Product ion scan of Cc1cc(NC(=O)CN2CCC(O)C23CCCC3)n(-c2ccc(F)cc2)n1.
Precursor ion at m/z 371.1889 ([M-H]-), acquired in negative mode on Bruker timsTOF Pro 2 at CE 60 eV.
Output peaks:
strong (>30%): 122.036 [C5H4N3O-] 190.079 [C10H9FN3-]
medium (5-30%): 110.041 159.038 [C9H4FN2-] 189.069 230.074 [C12H9FN3O-] 247.099 [C15H11N4-]
CCS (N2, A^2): 196.4
